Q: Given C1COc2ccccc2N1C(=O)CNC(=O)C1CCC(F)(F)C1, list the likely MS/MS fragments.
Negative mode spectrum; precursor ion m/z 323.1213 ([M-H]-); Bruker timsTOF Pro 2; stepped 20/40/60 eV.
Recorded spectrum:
Abundant [>30%]: [134.0617,188.0500]
Less abundant [5-30%]: [168.0471 [C8H7FNO2-]]
CCS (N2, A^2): 182.6
